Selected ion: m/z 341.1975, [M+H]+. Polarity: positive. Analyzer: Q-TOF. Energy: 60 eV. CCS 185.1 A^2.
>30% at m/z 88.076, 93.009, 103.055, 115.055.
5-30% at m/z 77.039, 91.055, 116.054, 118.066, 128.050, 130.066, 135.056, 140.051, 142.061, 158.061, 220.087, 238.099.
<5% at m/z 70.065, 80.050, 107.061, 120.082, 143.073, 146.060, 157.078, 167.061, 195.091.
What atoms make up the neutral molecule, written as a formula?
C19H24N4O2
Connectivity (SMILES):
CC(C)c1nc(C#N)c(NCC(c2ccccc2)N2CCOCC2)o1
